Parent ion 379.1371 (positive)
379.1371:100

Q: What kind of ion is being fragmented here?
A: [M+H]+
Q: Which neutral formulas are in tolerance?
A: C9H24Cl2N8O4 (+0.2 ppm), C18H17F3N4O2 (-1.4 ppm), C11H14F4N10O (+2.7 ppm); 64 CHNOPSFCl formulas within 5 ppm
Q: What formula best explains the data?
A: C18H17F3N4O2
Q: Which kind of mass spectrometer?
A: Orbitrap ID-X
Q: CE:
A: 20% (normalized)
